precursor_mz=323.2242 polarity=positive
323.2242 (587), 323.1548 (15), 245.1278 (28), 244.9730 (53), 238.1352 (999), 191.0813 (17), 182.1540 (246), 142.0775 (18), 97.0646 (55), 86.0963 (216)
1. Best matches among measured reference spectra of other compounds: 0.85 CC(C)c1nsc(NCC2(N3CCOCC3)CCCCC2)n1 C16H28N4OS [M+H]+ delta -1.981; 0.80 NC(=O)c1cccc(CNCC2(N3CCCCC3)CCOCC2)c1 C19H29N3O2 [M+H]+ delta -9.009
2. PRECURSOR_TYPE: [M+H]+
3. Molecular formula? C17H27FN4O
4. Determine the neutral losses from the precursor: C5H11N (piperidine) to 238.1352
5. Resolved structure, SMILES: Cc1nc(C)c(F)c(NCC2(N3CCCCC3)CCOCC2)n1
6. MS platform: Orbitrap ID-X
7. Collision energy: NCE 20
